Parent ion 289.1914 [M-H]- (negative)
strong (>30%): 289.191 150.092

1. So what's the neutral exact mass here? 290.1994
2. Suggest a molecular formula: C17H26N2O2
3. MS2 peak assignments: 150.092 C9H12NO-
4. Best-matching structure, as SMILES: CC(c1cccc(O)c1)N(C)C(=O)NC1CCCCCC1
5. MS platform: Orbitrap ID-X
6. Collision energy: NCE 20%
